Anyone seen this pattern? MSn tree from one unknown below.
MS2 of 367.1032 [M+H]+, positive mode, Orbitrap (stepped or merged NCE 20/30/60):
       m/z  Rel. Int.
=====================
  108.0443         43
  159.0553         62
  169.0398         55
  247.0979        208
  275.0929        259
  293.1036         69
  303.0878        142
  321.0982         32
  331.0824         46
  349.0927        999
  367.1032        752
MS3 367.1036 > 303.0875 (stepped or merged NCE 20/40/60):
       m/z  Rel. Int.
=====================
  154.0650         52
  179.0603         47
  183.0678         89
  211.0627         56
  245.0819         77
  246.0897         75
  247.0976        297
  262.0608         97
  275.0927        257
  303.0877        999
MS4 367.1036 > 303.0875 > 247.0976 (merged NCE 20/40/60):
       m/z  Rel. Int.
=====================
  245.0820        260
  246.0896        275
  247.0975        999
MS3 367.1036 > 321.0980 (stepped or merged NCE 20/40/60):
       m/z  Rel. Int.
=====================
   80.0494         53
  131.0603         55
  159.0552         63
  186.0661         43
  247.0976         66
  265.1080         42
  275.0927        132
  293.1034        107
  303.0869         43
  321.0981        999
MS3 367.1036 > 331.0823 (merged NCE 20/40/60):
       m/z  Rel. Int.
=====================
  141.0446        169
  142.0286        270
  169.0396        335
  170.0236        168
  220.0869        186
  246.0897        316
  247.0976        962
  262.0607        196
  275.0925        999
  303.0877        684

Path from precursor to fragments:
C18H15N4O5+ -(CH4O3)-> C17H11N4O2+ -(C2O2)-> C15H11N4+
C18H15N4O5+ -(CH2O2)-> C17H13N4O3+
C18H15N4O5+ -(H4O2)-> C18H11N4O3+
1. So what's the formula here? C18H14N4O5
2. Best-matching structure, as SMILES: O=C(O)c1cccc(Nc2nccc(Nc3ccc(O)c(C(=O)O)c3)n2)c1
